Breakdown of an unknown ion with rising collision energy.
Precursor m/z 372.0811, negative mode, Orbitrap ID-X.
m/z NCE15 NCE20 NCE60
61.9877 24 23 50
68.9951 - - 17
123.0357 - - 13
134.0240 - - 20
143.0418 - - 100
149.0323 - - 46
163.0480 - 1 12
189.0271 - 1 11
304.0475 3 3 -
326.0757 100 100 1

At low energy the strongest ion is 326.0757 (C14H11F3N3O3-), but at high energy 143.0418 (C6H5F2N2-) outgrows it.
Which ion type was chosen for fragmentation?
[M+HCOO]-
Fragmentation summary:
326.0757 C14H11F3N3O3-; 163.0480 C6H6F3N2-; 149.0323 C5H4F3N2-; 143.0418 C6H5F2N2-; 134.0240 C7H4NO2-; 123.0357 C6H4FN2-; 68.9951 CF3-
Give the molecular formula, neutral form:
C14H12F3N3O3
Compound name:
N-(1,3-benzodioxol-5-yl)-2-[5-methyl-3-(trifluoromethyl)-1H-pyrazol-1-yl]acetamide
2D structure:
FC(F)(F)c1cc(C)n(CC(=O)Nc2ccc3c(c2)OCO3)n1
